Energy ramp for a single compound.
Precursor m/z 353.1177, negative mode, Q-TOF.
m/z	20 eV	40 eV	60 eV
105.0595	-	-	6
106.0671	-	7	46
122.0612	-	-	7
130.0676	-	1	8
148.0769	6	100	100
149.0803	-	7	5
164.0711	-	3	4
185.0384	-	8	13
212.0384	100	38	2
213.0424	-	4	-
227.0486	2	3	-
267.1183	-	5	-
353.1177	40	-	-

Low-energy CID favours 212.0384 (C9H10NO3S-), whereas high-energy CID favours 148.0769 (C9H10NO-).
{"adduct": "[M-H]-", "fragments": "212.0384 C9H10NO3S-; 185.0384 C7H9N2O2S-; 148.0769 C9H10NO-; 106.0671 C7H8N-", "formula": "C16H22N2O5S", "smiles": "CCC1(C(=O)O)CCCN1S(=O)(=O)c1ccc(C)c(NC(C)=O)c1"}
